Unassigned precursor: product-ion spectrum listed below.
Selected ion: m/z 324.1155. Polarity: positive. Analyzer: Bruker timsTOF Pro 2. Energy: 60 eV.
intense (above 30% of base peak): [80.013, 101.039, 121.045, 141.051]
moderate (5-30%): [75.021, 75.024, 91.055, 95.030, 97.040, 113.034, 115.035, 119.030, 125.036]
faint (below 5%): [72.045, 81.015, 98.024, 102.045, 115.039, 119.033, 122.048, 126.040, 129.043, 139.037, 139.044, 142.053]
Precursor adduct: [M+H]+
Composition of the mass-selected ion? C15H16F2N3O3+
Top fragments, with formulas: 141.051 C8H7F2+, 121.045 C8H6F+, 115.035 C6H5F2+, 113.034 C4H5N2O2+, 101.039 C8H5+, 95.030 C6H4F+, 91.055 C7H7+, 75.021 C6H3+
What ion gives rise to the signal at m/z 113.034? C4H5N2O2+
Suggest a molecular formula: C15H15F2N3O3
What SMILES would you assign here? CC(c1ccc(F)c(F)c1)N(C)C(=O)Cn1[nH]c(=O)ccc1=O
